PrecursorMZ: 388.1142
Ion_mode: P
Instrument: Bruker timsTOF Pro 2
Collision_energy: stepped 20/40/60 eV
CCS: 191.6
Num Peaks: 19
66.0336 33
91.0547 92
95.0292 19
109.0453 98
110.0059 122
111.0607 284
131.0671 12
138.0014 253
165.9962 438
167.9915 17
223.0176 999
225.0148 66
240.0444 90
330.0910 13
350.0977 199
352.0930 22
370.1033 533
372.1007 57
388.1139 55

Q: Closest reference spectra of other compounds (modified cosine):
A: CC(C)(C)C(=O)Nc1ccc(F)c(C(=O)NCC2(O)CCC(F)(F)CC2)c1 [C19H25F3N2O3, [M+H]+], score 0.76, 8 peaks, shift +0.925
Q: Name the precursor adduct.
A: [M+H]+
Q: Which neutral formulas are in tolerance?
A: C16H19F2N3O4S (+1.3 ppm), C15H22Cl2F3N3O (-5.9 ppm), C18H18ClN5O3 (-7.5 ppm); 141 CHNOPSFCl formulas within 10 ppm
Q: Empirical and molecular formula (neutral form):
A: C16H19F2N3O4S
Q: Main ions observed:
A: 370.1033 C16H18F2N3O3S+, 223.0176 C9H7N2O3S+, 165.9962 C7H4NO2S+, 111.0607 C7H8F+, 109.0453 C7H6F+, 66.0336 C4H4N+
Q: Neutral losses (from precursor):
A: H2O (water) to 370.1033
Q: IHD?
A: 8
Q: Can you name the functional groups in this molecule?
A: amide; alcohol; thiophene; pyrimidine
Q: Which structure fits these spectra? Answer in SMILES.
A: Cn1c(=O)c2cc(C(=O)NCC3(O)CCC(F)(F)CC3)sc2n(C)c1=O
